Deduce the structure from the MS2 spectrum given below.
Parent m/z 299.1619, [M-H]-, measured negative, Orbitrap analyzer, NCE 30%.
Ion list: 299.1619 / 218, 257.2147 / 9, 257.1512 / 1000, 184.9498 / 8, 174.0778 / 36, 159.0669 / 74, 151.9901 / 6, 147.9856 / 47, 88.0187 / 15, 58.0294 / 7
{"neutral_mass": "300.1699", "precursor_ion": "C15H19N6O-", "fragments": "257.1512 C13H17N6-; 174.0778 C8H8N5-; 159.0669 C8H7N4-", "neutral_losses": "C2H2O (ketene) to 257.1512", "formula": "C15H20N6O", "rdbe": "9", "groups": "amide; piperidine", "smiles": "CC(=O)N1CCC(Nc2ccc3nnc(C4CC4)n3n2)CC1"}
